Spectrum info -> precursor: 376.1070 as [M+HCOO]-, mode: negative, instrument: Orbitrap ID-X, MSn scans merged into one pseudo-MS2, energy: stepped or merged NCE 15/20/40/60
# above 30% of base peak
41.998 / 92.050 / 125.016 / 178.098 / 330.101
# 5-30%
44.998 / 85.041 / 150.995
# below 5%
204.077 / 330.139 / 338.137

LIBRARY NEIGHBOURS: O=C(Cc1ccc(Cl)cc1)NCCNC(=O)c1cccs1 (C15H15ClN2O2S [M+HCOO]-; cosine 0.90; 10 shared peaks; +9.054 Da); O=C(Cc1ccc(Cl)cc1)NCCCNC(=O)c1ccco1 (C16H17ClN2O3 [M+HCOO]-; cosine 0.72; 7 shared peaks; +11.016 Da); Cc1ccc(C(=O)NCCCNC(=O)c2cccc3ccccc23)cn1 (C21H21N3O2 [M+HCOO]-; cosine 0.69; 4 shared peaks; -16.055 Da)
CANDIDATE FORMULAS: C17H18ClN3O2 (+0.1 ppm), C14H22Cl2F3N (+2.0 ppm), C11H18F4N3O2P (+4.6 ppm); 26 CHNOPSFCl formulas within 5 ppm
FORMULA: C17H18ClN3O2
SMILES: Cc1ccc(C(=O)NCCNC(=O)Cc2ccc(Cl)cc2)cn1
